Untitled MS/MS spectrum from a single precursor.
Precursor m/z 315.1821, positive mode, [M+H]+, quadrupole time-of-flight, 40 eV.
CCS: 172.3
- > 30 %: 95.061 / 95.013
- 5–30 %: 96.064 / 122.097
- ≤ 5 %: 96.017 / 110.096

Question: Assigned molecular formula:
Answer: C17H22N4O2
Question: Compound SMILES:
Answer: Cn1ccnc1CN(C(=O)c1ccoc1)C1CC12CCNCC2
